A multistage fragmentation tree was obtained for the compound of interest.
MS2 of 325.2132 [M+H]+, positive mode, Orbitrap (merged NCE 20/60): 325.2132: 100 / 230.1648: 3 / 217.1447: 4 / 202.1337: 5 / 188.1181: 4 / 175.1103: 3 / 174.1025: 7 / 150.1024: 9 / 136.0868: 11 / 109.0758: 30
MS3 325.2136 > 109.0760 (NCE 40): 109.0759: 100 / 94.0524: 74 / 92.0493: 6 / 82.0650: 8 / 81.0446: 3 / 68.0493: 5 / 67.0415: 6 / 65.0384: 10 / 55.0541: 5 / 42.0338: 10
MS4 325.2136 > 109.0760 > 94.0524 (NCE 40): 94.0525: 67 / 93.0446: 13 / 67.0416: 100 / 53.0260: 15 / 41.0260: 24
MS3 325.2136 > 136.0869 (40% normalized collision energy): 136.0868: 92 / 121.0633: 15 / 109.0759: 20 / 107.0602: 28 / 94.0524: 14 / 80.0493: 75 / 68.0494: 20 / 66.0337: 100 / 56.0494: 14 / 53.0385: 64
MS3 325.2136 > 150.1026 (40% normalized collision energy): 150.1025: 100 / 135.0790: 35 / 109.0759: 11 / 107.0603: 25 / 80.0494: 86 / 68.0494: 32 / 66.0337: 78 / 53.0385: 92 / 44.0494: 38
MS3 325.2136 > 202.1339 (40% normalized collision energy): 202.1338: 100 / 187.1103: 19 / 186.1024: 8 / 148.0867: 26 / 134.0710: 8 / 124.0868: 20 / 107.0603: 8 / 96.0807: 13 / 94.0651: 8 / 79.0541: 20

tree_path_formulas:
C18H25N6+ -(C12H16N4)-> C6H9N2+ -(CH3)-> C5H6N2+
C18H25N6+ -(C11H15N3)-> C7H10N3+
C18H25N6+ -(C10H13N3)-> C8H12N3+
C18H25N6+ -(C6H9N3)-> C12H16N3+
{"formula": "C18H24N6", "smiles": "CCc1cc(N2CC3CN(c4ncnc(C)c4C)CC3C2)ncn1"}
